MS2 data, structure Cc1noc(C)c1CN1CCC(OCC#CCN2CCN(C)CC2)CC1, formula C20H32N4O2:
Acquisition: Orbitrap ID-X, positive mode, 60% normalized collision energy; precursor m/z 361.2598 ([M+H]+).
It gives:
over 30%: 68.0490 [C4H6N+]	110.0594 [C6H8NO+]. 5 to 30%: 84.0802 [C5H10N+]	70.0646 [C4H8N+]	113.1067 [C6H13N2+]	98.0833 [C5H10N2+]	82.0646 [C5H8N+]	152.1064 [C9H14NO+].
